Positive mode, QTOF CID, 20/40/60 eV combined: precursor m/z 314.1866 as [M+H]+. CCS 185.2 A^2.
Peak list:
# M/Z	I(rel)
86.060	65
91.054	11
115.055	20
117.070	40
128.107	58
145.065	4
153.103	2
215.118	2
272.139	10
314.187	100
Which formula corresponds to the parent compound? C18H23N3O2. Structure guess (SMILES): c1ccccc1C1(c2nc(C3CN(C(C)C)CCO3)no2)CC1.
